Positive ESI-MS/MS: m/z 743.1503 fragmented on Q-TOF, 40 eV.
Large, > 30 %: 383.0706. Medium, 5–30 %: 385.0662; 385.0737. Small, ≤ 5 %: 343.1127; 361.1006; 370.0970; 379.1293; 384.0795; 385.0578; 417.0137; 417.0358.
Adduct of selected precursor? [2M+Na]+
What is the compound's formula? C17H17ClN4OS
Give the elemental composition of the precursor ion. C34H34Cl2N8NaO2S2+
